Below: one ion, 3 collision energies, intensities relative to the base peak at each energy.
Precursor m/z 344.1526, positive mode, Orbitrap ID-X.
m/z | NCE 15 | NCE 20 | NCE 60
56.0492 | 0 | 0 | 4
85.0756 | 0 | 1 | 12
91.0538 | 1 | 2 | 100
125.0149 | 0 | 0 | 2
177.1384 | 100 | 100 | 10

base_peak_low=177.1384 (C11H17N2+); base_peak_high=91.0538 (C7H7+)
Q: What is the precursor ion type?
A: [M+H]+
Q: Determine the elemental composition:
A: C19H22ClN3O
Q: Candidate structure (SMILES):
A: O=C(NCc1ccc(Cl)cc1)N1CCN(Cc2ccccc2)CC1
Q: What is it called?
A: 4-benzyl-N-(4-chlorobenzyl)-1-piperazinecarboxamide
